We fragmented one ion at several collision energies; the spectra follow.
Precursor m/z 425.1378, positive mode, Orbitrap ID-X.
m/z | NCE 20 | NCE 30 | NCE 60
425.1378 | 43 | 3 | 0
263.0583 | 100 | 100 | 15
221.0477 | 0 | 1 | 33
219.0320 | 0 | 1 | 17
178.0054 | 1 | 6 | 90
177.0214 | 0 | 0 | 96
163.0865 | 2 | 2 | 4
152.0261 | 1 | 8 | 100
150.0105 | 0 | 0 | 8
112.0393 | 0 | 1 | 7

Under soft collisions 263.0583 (C13H12ClN2O2+) leads; under hard collisions 152.0261 (C8H7ClN+) leads.
Adduct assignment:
[M+H]+
Fragment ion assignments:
263.0583 C13H12ClN2O2+, 221.0477 C11H10ClN2O+, 219.0320 C11H8ClN2O+, 178.0054 C9H5ClNO+, 177.0214 C9H6ClN2+, 152.0261 C8H7ClN+
Assigned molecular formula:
C22H21ClN4O3
What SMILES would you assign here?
Cc1nn(CCNC(=O)c2c(-c3ccccc3Cl)noc2C)c(C)c1-c1ccco1
